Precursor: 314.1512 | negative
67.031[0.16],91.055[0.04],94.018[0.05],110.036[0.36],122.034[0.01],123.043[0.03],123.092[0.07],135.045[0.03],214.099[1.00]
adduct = [M-H]-
candidate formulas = C17H21N3O3 (+0.6 ppm), C11H27Cl2N5O (-2.5 ppm), C10H18FN9O2 (+5.5 ppm); 34 CHNOPSFCl formulas within 10 ppm
formula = C17H21N3O3
precursor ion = C17H20N3O3-
smiles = CC(C)(C)n1cc(C(=O)NCCc2ccc(C(=O)O)cc2)cn1
name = 4-{2-[(1-tert-butyl-1H-pyrazol-4-yl)formamido]ethyl}benzoic acid
instrument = Bruker timsTOF Pro 2
collision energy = 40 eV
ccs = 177.6
